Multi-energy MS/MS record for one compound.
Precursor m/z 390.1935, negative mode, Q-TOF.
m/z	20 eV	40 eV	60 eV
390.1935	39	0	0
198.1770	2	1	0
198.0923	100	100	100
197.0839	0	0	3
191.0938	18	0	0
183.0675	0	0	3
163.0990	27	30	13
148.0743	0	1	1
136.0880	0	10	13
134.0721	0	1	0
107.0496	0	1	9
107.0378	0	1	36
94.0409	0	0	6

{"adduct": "[M-H]-", "fragments": "198.0923 C13H12NO-, 191.0938 C9H11N4O-, 163.0990 C8H11N4-, 136.0880 C7H10N3-, 107.0378 C4H3N4-", "formula": "C22H25N5O2", "smiles": "c1(C)ccc(Oc2ccccc2NC(=O)CN2CCCC(c3nnc[nH]3)C2)cc1"}
